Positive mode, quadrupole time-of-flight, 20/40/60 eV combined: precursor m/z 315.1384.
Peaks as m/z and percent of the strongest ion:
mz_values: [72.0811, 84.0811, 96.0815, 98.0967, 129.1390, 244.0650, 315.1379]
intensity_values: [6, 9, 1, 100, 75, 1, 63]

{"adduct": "[M+H]+", "formula": "C14H22N2O4S", "smiles": "COc1cccc(O)c1S(=O)(=O)N(C)CCN1CCCC1"}
